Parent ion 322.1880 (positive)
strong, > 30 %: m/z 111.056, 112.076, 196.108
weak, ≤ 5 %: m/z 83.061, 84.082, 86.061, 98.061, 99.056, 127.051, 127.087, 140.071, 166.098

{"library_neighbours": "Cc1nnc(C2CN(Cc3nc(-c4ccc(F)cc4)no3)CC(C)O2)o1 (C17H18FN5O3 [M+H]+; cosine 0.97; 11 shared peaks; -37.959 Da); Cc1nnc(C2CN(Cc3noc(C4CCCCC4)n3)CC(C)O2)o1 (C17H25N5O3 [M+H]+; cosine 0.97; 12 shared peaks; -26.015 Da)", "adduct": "[M+H]+", "neutral_mass": "321.1801", "formula": "C15H23N5O3", "precursor_ion": "C15H24N5O3+", "smiles": "Cc1nnc(C2CN(Cc3nc(C(C)(C)C)no3)CC(C)O2)o1", "instrument": "Bruker timsTOF Pro 2", "collision_energy": "40 eV", "ccs": "172.9"}
